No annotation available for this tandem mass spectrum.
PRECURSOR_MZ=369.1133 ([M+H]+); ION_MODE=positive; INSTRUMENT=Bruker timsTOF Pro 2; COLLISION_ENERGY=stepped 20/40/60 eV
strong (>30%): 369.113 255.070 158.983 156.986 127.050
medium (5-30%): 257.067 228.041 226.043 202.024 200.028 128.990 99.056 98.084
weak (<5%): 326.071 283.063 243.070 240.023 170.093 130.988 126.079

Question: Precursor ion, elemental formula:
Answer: C16H19ClFN4O3+
Question: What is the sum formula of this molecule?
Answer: C16H18ClFN4O3
Question: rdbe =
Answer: 9
Question: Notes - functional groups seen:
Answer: amide; tertiary amine; urea; benzene ring; piperazine; aryl fluoride; aryl chloride
Question: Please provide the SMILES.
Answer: O=C(c1cc(Cl)ccc1F)N1CCN(CC(=O)N2CCNC2=O)CC1
